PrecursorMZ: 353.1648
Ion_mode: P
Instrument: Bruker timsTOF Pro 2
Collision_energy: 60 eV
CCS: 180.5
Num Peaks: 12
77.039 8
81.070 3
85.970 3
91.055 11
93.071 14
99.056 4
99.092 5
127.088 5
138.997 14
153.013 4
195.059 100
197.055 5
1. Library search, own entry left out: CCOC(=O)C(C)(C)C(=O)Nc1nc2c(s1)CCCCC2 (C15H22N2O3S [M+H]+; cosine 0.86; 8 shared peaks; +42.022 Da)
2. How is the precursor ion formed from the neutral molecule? [M+H]+
3. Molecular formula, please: C16H24N4O3S
4. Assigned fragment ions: 195.059 C9H11N2OS+, 138.997 C5H3N2OS+, 127.088 C6H11N2O+, 99.092 C5H11N2+, 99.056 C4H7N2O+
5. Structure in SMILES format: N1(C(=O)Nc2nc3c(s2)CCCCC3)CCCN(C(=O)OC)CC1
